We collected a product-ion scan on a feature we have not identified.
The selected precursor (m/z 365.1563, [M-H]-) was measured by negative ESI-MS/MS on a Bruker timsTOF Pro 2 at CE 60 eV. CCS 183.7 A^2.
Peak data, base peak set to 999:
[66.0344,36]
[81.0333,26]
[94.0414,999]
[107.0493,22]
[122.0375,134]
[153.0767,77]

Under [M-H]-, neutral M equals 365.1563 + 1.0073 = 366.1636 Da.
Against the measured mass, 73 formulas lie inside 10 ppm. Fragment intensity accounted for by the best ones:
C16H23FN6OS -0.6 ppm, 100%
C14H26N2O9 -0.7 ppm, 100%
C15H22N6O5 -4.3 ppm, 100%
Coverage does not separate C16H23FN6OS from C14H26N2O9; the formula is C16H23FN6OS (-0.6 ppm, RDBE 8).
Going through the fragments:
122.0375 C5H4N3O-, loss of C11H18FN3S
94.0414 C4H4N3-, loss of C12H18FN3OS
66.0344 C4H4N-, loss of C12H18FN5OS
Product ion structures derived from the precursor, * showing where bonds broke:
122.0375 *C(=O)CCc1nnc[nH]1
94.0414 *CCc1nnc[nH]1
The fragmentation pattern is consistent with Cc1nc(CN2CC(F)CC2CN(C)C(=O)CCc2nnc[nH]2)cs1, formula C16H23FN6OS.
